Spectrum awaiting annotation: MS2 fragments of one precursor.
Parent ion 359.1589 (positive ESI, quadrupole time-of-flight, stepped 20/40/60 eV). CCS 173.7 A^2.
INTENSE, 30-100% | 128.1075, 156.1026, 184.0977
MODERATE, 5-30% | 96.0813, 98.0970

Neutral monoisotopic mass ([M+H]+): 359.1589 - 1.0073 = 358.1516 Da
Elemental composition C17H21F3N2O3 (+3.3 ppm, RDBE 7), picked from 73 formulas within 10 ppm.
Product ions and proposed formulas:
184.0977 C9H14NO3+, loss of C8H8F3N
156.1026 C8H14NO2+, loss of C9H8F3NO
128.1075 C7H14NO+, loss of C10H8F3NO2
98.0970 C6H12N+, loss of C11H10F3NO3
96.0813 C6H10N+, loss of C11H12F3NO3
Observed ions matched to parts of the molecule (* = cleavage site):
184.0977 *C(=O)CN1CCCCC(OC)C1=O
156.1026 *CN1CCCCC(OC)C1=O
The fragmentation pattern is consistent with C1CCC(OC)C(=O)N(CC(=O)NCCc2ccc(F)c(F)c2F)C1, formula C17H21F3N2O3.
